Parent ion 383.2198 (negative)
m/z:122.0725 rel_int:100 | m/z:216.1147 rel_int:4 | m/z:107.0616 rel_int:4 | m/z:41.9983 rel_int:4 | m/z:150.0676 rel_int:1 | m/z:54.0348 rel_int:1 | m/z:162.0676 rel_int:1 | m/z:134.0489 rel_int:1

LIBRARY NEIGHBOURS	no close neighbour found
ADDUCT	[M-H]-
NEUTRAL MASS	384.2274
CANDIDATE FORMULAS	C20H28N6O2 (-0.8 ppm), C25H30F2O (+1.6 ppm), C15H31F3N6S (-3.2 ppm), C13H33FN8S2 (+4.5 ppm); 29 CHNOPSFCl formulas within 5 ppm
FORMULA	C20H28N6O2
GROUPS	amide; piperidine; pyrazole
SMILES	CC1Cc2c(C(=O)N3CCC(n4nnc5c4CCCC5)CC3)n[nH]c2C(C)O1
INSTRUMENT	Orbitrap ID-X
COLLISION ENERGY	60% (normalized)
